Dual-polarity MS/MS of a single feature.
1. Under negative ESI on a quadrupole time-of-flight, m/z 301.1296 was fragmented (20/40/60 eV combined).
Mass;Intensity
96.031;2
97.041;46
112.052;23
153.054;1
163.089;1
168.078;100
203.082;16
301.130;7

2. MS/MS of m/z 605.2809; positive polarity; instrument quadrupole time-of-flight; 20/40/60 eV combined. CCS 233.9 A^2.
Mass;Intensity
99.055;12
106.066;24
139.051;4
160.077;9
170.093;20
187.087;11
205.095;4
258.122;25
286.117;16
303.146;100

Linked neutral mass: 302.1369 from 301.1296 as [M-H]-, 302.1368 from 605.2809 as [2M+H]+
Question: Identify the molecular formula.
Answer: C15H18N4O3
Question: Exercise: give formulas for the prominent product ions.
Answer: from the [M-H]- precursor, 203.082 C11H11N2O2-; 168.078 C7H10N3O2-; 112.052 C4H6N3O-; 97.041 C4H5N2O-
Question: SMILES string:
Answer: Cc1cc(NC(=O)CN(C)C(=O)C(N)c2ccccc2)no1
Question: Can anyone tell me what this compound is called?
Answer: 2-amino-N-methyl-N-{[(5-methyl-1,2-oxazol-3-yl)carbamoyl]methyl}-2-phenylacetamide
